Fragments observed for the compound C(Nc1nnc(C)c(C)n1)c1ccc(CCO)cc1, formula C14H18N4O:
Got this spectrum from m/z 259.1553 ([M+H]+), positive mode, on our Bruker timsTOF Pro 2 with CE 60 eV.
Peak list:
+++ (above 30% of base peak)	77.039 [C6H5+]; 79.055 [C6H7+]; 91.055 [C7H7+]; 103.055 [C8H7+]; 105.070 [C8H9+]; 115.054 [C9H7+]; 117.070 [C9H9+]
+ (below 5%)	102.047 [C8H6+]; 125.082 [C5H9N4+]
